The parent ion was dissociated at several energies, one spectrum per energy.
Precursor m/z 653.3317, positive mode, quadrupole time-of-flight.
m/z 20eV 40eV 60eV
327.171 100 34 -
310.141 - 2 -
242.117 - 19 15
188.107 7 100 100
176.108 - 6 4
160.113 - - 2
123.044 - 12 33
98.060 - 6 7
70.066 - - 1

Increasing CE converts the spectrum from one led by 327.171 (C19H23N2O3+) to one led by 188.107 (C12H14NO+).
adduct	[2M+H]+
fragments	327.171 C19H23N2O3+, 242.117 C15H16NO2+, 188.107 C12H14NO+, 123.044 C7H7O2+
formula	C19H22N2O3
smiles	CCc1occc1C(=O)NCc1ccc(CN2CCCC2=O)cc1
